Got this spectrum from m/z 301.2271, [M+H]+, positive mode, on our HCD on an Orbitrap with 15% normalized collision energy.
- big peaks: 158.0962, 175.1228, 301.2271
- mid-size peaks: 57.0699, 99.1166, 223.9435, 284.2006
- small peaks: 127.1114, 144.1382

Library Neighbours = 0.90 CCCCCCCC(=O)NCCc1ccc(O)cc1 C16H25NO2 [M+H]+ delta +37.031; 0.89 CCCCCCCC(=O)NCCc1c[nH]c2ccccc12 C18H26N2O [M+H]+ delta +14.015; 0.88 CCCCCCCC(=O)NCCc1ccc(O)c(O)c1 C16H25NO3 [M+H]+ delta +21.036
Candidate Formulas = C9H26F2N8O (+0.2 ppm), C19H28N2O (-1.1 ppm), C16H29FN2O2 (-4.9 ppm); 5 CHNOPSFCl formulas within 5 ppm
Formula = C19H28N2O
Diagnostic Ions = 57.0699 = butyl cation
Name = N-[2-(5-methyl-1H-indol-3-yl)ethyl]-2-propylpentanamide
Smiles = CCCC(CCC)C(=O)NCCc1c[nH]c2ccc(C)cc12
